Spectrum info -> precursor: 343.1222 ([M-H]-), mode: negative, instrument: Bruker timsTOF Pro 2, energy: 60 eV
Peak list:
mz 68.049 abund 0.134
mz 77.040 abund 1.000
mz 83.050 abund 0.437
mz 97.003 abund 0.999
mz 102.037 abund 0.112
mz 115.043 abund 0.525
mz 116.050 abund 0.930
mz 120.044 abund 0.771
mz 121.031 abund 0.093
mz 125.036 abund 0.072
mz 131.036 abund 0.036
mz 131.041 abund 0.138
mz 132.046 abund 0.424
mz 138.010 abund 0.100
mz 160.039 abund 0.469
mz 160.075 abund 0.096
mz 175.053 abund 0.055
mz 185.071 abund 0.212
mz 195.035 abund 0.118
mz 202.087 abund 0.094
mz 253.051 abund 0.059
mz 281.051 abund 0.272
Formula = C19H21ClN2O2
Smiles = CC(C)C(NC(=O)c1ccccc1)C(=O)NCc1cccc(Cl)c1
